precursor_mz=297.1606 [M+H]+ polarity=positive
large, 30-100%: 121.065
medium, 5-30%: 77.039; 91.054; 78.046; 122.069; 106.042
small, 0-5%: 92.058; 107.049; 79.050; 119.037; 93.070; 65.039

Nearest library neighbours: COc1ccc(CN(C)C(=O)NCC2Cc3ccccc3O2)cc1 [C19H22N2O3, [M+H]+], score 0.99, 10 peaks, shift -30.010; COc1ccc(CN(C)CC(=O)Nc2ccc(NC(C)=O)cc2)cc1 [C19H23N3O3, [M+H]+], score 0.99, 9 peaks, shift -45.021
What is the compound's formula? C18H20N2O2
Marker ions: 121.065 = methoxybenzyl, 91.054 = benzyl/tropylium, 77.039 = phenyl
Annotation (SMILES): C(C=C)NC(=O)c1ccc(NCc2ccc(OC)cc2)cc1
Instrument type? Bruker timsTOF Pro 2
Energy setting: 60 eV
Collision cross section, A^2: 180.1
